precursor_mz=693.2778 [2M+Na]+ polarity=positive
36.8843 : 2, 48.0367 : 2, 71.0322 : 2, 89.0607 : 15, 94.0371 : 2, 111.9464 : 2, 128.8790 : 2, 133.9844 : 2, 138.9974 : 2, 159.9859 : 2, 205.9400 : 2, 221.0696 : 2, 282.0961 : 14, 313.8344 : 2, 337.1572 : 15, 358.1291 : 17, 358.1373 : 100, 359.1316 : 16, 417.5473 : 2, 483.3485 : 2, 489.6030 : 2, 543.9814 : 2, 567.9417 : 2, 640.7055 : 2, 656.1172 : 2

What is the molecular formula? C17H19F2N3O2. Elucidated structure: Cc1c[nH]c(C2(NC(=O)CCc3cccc(F)c3F)CCOC2)n1. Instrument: Bruker timsTOF Pro 2. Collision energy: 20/40/60 eV combined. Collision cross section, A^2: 249.7.
